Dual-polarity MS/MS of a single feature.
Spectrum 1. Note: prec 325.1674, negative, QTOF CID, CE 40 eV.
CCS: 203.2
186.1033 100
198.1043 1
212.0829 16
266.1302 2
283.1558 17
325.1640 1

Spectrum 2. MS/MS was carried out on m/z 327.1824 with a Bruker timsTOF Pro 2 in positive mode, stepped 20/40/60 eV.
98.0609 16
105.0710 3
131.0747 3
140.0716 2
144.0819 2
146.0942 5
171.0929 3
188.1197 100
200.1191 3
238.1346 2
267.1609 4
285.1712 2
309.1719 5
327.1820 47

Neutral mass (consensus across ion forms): 326.1747 from 325.1674 as [M-H]-, 326.1751 from 327.1824 as [M+H]+
FORMULA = C18H22N4O2
FRAGMENTS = from the [M+H]+ precursor, 309.1719 C18H21N4O+, 267.1609 C16H19N4+, 188.1197 C11H14N3+, 105.0710 C8H9+, 98.0609 C5H8NO+
SMILES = CC(=O)N1CCC(C(=O)Nc2cc(-c3cc(C)cc(C)c3)n[nH]2)C1
